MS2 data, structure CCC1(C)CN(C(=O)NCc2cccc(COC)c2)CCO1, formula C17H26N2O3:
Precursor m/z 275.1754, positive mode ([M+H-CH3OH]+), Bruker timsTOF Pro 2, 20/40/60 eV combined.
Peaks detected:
strong (30-100%): 275.1755 [C16H23N2O2+] 128.1078 [C7H14NO+]
medium (5-30%): 156.1027 [C8H14NO2+] 146.0606 [C9H8NO+] 117.0703 [C9H9+] 115.0551 [C9H7+] 105.0706 [C8H9+] 103.0546 [C8H7+] 100.1127 [C6H14N+] 91.0550 [C7H7+] 87.0809 [C5H11O+] 79.0546 [C6H7+] 77.0389 [C6H5+] 70.0291 [C3H4NO+]
weak (0-5%): 207.1128 [C11H15N2O2+] 118.0678 110.0971 [C7H12N+] 99.0685 [C5H9NO+] 88.0398 [C3H6NO2+] 69.0703 [C5H9+]
